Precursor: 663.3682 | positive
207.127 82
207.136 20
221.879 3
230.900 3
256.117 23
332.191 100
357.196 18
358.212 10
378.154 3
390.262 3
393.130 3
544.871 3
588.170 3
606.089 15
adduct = [2M+H]+
formula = C17H22FN5O
instrument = Bruker timsTOF Pro 2
collision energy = 20/40/60 eV combined
ccs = 242.1
